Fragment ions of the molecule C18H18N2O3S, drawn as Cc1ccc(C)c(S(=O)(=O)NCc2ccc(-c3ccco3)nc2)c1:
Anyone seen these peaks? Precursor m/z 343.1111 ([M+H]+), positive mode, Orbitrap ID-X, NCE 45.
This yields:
```text
145.052;41
145.076;38
146.060;7
158.060;68
173.071;100
174.079;46
177.042;13
343.111;46
```
